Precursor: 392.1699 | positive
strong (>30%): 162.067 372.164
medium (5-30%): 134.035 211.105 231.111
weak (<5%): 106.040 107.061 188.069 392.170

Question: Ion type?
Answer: [M+H]+
Question: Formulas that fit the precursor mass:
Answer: C15H32Cl2FN3OS (-0.2 ppm), C19H20F3N5O (+1.6 ppm), C10H24ClF2N9O3 (-8.3 ppm); 98 CHNOPSFCl formulas within 10 ppm
Question: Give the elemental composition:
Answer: C19H20F3N5O
Question: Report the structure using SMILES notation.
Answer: O=C(Nc1cnc(C2CC2)nc1)N1CCN(c2ccc(C(F)(F)F)cc2)CC1
Question: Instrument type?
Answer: Bruker timsTOF Pro 2
Question: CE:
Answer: stepped 20/40/60 eV
Question: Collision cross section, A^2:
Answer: 184.6
